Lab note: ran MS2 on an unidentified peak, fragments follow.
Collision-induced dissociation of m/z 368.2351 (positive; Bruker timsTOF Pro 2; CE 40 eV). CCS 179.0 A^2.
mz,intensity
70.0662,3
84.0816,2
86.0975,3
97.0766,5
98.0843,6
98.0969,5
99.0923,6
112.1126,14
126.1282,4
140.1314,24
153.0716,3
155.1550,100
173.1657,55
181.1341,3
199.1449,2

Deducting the [M+H]+ adduct from the precursor gives 368.2351 - 1.0073 = 367.2278 Da.
formula_candidates=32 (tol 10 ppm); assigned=C19H30FN3O3; error=+1.9 ppm; rdbe=6
Fragment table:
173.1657 C9H21N2O+, loss of C10H10FNO2
155.1550 C9H19N2+, loss of C10H12FNO3
140.1314 C8H16N2+, loss of C11H15FNO3
112.1126 C7H14N+, loss of C12H17FN2O3
99.0923 C5H11N2+, loss of C14H20FNO3
98.0969 C6H12N+, loss of C13H19FN2O3
98.0843 C5H10N2+, loss of C14H21FNO3
Match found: C19H30FN3O3 / COc1ccc(CCNC(=O)N2CCN(CC(C)(C)O)CC2C)cc1F
Some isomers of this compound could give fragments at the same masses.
